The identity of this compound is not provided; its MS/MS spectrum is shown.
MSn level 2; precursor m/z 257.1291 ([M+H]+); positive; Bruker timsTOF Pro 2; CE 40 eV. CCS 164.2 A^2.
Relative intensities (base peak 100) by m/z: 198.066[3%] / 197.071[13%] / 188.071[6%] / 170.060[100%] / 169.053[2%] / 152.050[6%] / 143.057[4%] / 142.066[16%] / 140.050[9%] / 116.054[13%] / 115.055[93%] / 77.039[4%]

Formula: C15H16N2O2
Smiles: CC(C)NC(=O)c1ccc(Oc2ccccc2)cn1
